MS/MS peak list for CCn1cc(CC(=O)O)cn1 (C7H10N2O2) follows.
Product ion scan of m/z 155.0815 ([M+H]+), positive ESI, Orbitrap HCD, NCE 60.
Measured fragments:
strong (>30%): 81.044
medium (5-30%): 54.034 109.076
weak (<5%): 55.041
